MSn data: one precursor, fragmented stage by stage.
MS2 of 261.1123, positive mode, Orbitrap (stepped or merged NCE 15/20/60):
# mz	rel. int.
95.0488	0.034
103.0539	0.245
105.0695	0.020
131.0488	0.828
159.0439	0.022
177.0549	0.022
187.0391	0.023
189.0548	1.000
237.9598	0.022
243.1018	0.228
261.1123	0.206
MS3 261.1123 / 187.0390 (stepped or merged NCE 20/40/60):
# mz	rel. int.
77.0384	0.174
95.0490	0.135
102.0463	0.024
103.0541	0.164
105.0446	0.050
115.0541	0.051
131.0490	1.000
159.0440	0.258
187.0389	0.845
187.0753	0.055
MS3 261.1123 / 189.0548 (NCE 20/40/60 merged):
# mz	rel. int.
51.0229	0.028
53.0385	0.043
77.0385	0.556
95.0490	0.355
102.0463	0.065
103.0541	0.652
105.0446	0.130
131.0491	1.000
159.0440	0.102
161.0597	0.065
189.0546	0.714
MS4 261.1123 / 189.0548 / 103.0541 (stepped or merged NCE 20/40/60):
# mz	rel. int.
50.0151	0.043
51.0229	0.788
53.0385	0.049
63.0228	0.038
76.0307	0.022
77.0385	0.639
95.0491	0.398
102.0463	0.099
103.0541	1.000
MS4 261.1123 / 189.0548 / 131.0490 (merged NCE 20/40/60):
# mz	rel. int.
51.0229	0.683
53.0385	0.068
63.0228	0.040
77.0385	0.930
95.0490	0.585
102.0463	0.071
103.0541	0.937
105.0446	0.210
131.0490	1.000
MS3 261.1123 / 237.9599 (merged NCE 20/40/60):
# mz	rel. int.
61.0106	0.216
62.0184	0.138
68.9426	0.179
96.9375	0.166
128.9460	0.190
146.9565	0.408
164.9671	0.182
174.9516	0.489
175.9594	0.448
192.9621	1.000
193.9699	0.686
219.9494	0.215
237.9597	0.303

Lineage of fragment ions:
C15H17O4+, minus C4H10O gives C11H7O3+
C15H17O4+, minus C4H8O gives C11H9O3+, minus C3H2O3 gives C8H7+
C15H17O4+, minus C4H8O gives C11H9O3+, minus C2H2O2 gives C9H7O+
In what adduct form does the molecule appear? [M+H-H2O]+. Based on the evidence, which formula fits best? C15H18O5. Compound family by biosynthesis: Shikimates and Phenylpropanoids / Coumarins / Simple coumarins. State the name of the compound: Meranzin. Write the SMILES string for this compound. COc1ccc2ccc(=O)oc2c1CC(O)C(C)(C)O. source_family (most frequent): Rutaceae.
